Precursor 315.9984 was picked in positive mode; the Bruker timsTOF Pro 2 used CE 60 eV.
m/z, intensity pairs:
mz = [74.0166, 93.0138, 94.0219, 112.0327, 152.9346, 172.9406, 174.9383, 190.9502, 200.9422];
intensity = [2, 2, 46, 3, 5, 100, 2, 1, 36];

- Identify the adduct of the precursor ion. [M+H]+
- Assigned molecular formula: C12H11BrFNO3
- Annotation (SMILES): O=C(O)CN(C(=O)c1cc(F)ccc1Br)C1CC1
- Best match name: 2-[1-(2-bromo-5-fluorophenyl)-N-cyclopropylformamido]acetic acid
